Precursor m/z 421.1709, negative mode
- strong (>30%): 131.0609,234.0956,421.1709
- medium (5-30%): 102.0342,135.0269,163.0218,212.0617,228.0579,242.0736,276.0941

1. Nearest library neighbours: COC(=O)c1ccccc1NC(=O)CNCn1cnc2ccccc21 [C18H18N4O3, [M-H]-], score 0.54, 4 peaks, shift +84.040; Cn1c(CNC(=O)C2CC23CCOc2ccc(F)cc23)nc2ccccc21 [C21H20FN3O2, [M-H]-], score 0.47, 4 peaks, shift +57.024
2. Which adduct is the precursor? [M-H]-
3. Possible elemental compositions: C15H34Cl2FN4O2P (+0.3 ppm), C23H26N4O2S (+1.3 ppm), C15H30F3N2O6P (-2.8 ppm), C11H26F3N8O4P (+3.6 ppm), C20H32F2O3S2 (+4.9 ppm); 85 CHNOPSFCl formulas within 5 ppm
4. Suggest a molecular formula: C23H26N4O2S
5. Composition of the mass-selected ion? C23H25N4O2S-
6. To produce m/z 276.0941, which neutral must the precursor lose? C9H9N2
7. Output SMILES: Cn1c(CNC(=O)C2CCc3sc(C(=O)N4CCCC4)cc3C2)nc2ccccc21
8. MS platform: Orbitrap ID-X
9. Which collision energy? NCE 20/45/60 merged
